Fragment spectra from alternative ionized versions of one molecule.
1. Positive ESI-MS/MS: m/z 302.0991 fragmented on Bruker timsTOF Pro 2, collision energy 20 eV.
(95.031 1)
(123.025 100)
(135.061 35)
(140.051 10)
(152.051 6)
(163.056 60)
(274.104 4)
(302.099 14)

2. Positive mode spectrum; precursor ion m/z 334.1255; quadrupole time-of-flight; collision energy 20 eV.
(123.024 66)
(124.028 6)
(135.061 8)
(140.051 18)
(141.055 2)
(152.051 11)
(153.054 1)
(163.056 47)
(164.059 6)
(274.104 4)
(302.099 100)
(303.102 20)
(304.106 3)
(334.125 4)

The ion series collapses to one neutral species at 333.1180 from 302.0991 as [M+H-CH3OH]+; 333.1182 from 334.1255 as [M+H]+.
Elemental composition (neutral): C18H17F2NO3. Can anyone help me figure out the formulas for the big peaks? from the [M+H]+ precursor, 302.099 C17H14F2NO2+; 163.056 C10H8FO+; 152.051 C8H7FNO+; 140.051 C7H7FNO+; 123.024 C7H4FO+. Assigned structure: COC(=O)C(CNC(=O)c1ccc(F)cc1)Cc1ccc(F)cc1. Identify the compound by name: methyl 3-[(4-fluorophenyl)formamido]-2-[(4-fluorophenyl)methyl]propanoate.
